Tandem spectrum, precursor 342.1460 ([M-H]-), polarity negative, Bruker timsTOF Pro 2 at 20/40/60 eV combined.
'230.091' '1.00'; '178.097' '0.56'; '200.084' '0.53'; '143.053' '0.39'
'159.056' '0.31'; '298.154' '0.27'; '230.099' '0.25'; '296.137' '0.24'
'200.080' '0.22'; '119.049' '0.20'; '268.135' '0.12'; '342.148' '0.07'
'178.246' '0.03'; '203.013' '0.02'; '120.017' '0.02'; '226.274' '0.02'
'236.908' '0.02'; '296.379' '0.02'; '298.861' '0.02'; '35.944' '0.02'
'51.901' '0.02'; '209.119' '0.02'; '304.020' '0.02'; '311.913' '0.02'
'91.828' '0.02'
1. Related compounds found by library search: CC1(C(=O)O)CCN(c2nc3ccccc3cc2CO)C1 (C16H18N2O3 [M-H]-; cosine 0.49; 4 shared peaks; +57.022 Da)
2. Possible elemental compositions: C18H21N3O4 (+0.2 ppm), C14H28F2NO2PS (-4.0 ppm), C13H27F2N3OS2 (-9.0 ppm); 52 CHNOPSFCl formulas within 10 ppm
3. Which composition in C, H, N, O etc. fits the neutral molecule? C18H21N3O4
4. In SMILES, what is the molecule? COc1ccc(CNC(=O)c2ccn(C3CCCC3)n2)cc1C(=O)O
5. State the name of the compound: 5-{[(1-cyclopentyl-1H-pyrazol-3-yl)formamido]methyl}-2-methoxybenzoic acid
